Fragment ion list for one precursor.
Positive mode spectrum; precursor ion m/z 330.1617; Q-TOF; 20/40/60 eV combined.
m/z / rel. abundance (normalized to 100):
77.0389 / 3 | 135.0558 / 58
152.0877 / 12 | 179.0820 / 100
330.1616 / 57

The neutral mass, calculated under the [M+H]+ assumption, is 330.1617 - 1.0073 = 329.1544 Da.
formula_candidates=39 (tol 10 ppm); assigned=C18H20FN3O2; error=+1.4 ppm; rdbe=10
Fragment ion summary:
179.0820 C9H11N2O2+, loss of C9H10FN
152.0877 C9H11FN+, loss of C9H10N2O2
135.0558 C7H7N2O+, loss of C11H14FNO
Give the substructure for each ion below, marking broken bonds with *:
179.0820 *C(=O)c1n[nH]c2c1CC(C)OC2C
152.0877 *N1CCc2cccc(F)c2C1
These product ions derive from CC1Cc2c(C(=O)N3CCc4cccc(F)c4C3)n[nH]c2C(C)O1, molecular formula C18H20FN3O2.
